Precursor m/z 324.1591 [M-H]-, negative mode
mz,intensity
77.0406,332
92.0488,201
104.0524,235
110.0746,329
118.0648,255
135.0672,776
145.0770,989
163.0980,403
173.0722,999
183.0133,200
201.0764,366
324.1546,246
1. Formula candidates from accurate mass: C16H19N7O (+3.9 ppm), C11H25FN5O3P (-4.7 ppm), C13H29ClN3O2P (-6.8 ppm); 31 CHNOPSFCl formulas within 10 ppm
2. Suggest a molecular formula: C16H19N7O
3. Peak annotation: 163.0980 C8H11N4-; 135.0672 C6H7N4-; 110.0746 C5H8N3-
4. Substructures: amide, benzene ring
5. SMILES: CC(C)c1nnc2n1CCN(C(=O)Cn1nnc3ccccc31)C2
6. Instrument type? Bruker timsTOF Pro 2
7. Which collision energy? stepped 20/40/60 eV
8. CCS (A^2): 192.4
